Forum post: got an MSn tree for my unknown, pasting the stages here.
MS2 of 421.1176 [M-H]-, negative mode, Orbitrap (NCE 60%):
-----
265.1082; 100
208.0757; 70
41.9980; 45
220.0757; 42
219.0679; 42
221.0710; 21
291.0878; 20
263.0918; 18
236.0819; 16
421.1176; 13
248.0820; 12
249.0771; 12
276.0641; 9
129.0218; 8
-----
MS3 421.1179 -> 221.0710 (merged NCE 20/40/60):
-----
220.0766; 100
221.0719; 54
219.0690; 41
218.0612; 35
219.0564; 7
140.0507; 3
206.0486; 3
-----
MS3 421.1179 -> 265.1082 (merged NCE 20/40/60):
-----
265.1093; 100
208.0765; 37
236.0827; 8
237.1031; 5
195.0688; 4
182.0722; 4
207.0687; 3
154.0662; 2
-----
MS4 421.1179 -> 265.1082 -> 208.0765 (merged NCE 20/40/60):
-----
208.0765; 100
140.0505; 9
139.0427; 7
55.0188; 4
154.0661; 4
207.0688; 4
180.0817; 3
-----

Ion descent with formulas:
C21H18ClN6O2- -(C7H9ClN4O)-> C14H9N2O-
C21H18ClN6O2- -(C6H5ClN2O)-> C15H13N4O-
Proposed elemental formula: C21H19ClN6O2. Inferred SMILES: c1c(Cl)c(C(=O)N2CCc3c(nc4cc(-c5ccccc5)[nH]n4c3=O)C2)nn1CC.
